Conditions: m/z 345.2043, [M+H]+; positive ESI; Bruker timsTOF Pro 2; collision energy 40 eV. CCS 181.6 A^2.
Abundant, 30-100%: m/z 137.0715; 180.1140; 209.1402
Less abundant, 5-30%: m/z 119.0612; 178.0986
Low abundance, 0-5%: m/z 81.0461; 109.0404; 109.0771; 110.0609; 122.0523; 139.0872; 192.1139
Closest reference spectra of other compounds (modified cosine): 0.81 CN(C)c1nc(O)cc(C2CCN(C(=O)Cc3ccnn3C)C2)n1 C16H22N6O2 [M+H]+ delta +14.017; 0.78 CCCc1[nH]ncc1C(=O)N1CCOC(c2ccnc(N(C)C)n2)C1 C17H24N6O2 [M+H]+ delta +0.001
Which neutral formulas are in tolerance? C17H24N6O2 (+2.8 ppm), C19H30F2OS (-4.4 ppm), C13H30ClFN4O3 (-5.9 ppm), C25H25F (+8.7 ppm); 38 CHNOPSFCl formulas within 10 ppm
Chemical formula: C17H24N6O2
Calculated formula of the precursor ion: C17H25N6O2+
Contained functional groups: amide, pyrrolidine, pyrazole, pyrimidine
Give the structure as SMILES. n1c(O)cc(C2CCN(C(=O)c3cn[nH]c3C(C)C)C2)nc1N(C)C
